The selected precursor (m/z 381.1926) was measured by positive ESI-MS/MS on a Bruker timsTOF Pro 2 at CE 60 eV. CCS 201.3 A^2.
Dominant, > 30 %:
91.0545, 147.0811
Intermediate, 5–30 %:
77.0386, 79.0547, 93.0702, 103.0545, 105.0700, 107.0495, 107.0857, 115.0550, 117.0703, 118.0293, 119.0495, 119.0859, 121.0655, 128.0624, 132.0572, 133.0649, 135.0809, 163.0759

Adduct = [M+H]+
Formula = C21H24N4O3
Smiles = CCOc1cc2c(cc1CNC(=O)c1ccc3c(c1)nnn3CC)OC(C)C2
